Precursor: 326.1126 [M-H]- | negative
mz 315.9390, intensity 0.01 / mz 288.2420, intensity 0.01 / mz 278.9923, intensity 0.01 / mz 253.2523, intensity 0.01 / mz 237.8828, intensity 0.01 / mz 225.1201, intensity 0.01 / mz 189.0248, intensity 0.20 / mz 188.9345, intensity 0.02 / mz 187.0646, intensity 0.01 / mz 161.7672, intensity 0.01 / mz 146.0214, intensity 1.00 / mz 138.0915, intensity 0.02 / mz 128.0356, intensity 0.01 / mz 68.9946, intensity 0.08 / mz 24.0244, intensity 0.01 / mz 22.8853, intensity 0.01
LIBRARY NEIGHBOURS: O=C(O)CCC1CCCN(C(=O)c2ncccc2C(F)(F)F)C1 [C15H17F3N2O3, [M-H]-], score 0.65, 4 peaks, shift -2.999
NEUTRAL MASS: 327.1195
CANDIDATE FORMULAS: C15H16F3N3O2 (+1.3 ppm), C20H19ClFN (+2.7 ppm), C13H15F6N3 (+8.7 ppm); 52 CHNOPSFCl formulas within 10 ppm
FORMULA: C15H16F3N3O2
FRAGMENTS: 146.0214 C6H3F3N-, 68.9946 CF3-
NAME: N-[2-(3,5-dimethyl-1,2-oxazol-4-yl)propan-2-yl]-6-(trifluoromethyl)pyridine-3-carboxamide
SMILES: Cc1noc(C)c1C(C)(C)NC(=O)c1ccc(C(F)(F)F)nc1
INSTRUMENT: Bruker timsTOF Pro 2
COLLISION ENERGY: 40 eV
CCS: 181.8
